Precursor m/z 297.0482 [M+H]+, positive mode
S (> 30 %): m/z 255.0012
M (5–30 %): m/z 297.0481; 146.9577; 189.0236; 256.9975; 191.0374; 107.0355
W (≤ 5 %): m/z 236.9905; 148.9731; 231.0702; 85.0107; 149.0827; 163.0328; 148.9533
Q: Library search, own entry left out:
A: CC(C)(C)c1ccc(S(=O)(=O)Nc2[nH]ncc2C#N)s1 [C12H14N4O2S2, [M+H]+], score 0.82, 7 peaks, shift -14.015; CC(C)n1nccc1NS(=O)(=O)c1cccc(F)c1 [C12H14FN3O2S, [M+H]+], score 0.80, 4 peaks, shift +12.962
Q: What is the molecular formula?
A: C11H12N4O2S2
Q: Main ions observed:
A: 255.0012 C8H7N4O2S2+; 146.9577 C4H3O2S2+; 107.0355 C4H3N4+
Q: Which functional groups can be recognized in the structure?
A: nitrile; sulfonamide; thiophene; pyrazole
Q: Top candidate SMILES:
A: CC(C)n1cc(C#N)c(NS(=O)(=O)c2cccs2)n1
Q: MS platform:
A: Bruker timsTOF Pro 2
Q: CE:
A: 20 eV
Q: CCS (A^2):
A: 164.1
